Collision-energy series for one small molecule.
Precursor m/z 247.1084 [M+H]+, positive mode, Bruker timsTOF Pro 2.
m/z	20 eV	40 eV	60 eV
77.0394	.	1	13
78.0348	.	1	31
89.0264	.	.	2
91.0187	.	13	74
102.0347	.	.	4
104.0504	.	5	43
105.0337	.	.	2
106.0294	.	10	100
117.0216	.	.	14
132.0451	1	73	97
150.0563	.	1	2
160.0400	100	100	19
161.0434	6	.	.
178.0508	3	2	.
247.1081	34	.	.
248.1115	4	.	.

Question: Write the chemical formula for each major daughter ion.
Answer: 160.0400 C9H6NO2+, 132.0451 C8H6NO+, 117.0216 C7H3NO+, 104.0504 C7H6N+, 78.0348 C5H4N+, 77.0394 C6H5+
Question: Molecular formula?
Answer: C13H14N2O3
Question: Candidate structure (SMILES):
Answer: Cc1nc2c(C(=O)N3CC(C)(O)C3)cccc2o1
